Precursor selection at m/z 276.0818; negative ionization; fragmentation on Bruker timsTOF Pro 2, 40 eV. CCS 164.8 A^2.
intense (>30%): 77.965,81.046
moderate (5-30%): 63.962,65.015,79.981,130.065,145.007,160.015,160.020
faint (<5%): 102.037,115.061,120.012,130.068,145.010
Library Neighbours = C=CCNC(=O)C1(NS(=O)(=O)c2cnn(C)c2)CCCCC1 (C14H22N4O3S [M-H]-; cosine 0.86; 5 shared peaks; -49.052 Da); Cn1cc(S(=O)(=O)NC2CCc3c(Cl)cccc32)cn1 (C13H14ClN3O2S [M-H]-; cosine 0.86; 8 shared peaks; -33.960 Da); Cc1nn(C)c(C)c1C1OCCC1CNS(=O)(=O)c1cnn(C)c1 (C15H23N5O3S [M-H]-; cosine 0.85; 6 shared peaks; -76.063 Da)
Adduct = [M-H]-
Candidate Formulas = C13H15N3O2S (+2.1 ppm), C10H13F6NO (-3.8 ppm), C8H16ClN7S (+5.2 ppm), C7H18Cl2FN5O (+6.6 ppm); 30 CHNOPSFCl formulas within 10 ppm
Formula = C13H15N3O2S
Smiles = Cn1cc(S(=O)(=O)NC2CCc3ccccc32)cn1
